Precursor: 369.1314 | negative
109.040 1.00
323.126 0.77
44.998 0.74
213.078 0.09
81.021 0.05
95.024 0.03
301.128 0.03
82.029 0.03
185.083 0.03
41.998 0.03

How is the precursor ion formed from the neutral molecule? [M+HCOO]-. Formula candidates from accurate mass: C16H16N6O2 (-0.9 ppm), C11H17ClN10 (+1.8 ppm), C14H25ClO6 (-2.4 ppm); 25 CHNOPSFCl formulas within 5 ppm. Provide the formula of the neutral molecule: C16H16N6O2. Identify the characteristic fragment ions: 41.998 = cyanate. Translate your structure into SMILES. Cn1nccc1-c1cncc(CNC(=O)Cn2ncccc2=O)c1. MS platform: Orbitrap ID-X. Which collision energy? 20% (normalized).
